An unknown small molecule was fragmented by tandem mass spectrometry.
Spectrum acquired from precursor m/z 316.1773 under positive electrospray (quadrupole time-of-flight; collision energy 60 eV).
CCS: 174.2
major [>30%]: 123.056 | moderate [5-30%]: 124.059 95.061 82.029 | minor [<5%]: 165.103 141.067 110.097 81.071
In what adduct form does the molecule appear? [M+H]+
Suggest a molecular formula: C16H21N5O2
Q: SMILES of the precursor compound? Cc1noc(C23CCCC2CN(C(=O)c2nc(C)[nH]c2C)C3)n1
